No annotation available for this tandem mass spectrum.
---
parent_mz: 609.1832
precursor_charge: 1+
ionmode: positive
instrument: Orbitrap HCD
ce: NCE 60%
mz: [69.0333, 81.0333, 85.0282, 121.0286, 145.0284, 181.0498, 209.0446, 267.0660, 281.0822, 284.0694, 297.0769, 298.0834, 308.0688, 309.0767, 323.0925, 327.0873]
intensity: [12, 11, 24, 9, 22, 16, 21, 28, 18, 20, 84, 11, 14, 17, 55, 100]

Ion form [M+H]+; neutral M computed as 609.1832 - 1.0073 = 608.1759.
Filtering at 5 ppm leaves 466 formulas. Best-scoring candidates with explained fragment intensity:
C35H26F2N2O6 +0.1 ppm, 100%
C26H28F3N6O6P -0.1 ppm, 100%
C32H31Cl2FN4O3 +0.3 ppm, 100%
C28H32O15 +3.0 ppm, 100%
Equal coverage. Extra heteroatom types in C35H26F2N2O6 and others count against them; C28H32O15 stands (+3.0 ppm, RDBE 13).
What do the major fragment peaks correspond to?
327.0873 C18H15O6+, loss of C10H18O9
323.0925 C19H15O5+, loss of C9H18O10
297.0769 C17H13O5+, loss of C11H20O10
267.0660 C16H11O4+, loss of C12H22O11
85.0282 C4H5O2+, loss of C24H28O13
Candidate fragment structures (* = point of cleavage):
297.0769 *C(*)c1c(OC)cc2oc(-c3ccc(O)cc3)cc(=O)c2c1O
npclassifier: Shikimates and Phenylpropanoids / Flavonoids / Flavones
Biological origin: Ziziphus jujuba, Ziziphus spina-christi
Assigned: Spinosin / C28H32O15 / COc1cc2oc(-c3ccc(O)cc3)cc(=O)c2c(O)c1C1OC(CO)C(O)C(O)C1OC1OC(CO)C(O)C(O)C1O
